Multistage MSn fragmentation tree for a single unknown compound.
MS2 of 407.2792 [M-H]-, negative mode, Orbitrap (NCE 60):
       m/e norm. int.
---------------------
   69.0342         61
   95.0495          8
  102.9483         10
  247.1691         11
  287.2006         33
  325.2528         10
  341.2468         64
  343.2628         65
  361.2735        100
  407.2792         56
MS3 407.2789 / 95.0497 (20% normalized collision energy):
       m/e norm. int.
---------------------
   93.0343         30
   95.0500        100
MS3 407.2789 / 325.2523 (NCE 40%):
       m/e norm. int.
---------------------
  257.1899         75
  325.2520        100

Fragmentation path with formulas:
C24H39O5-, minus C18H32O4 gives C6H7O-
C24H39O5-, minus CH6O4 gives C23H33O-
Formula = C24H40O5
Np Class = Terpenoids > Steroids > Cholane steroids
Smiles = OC(=O)CCC(C)C1CCC2C3C(O)CC4CC(O)CCC4(C)C3CC(O)C12C
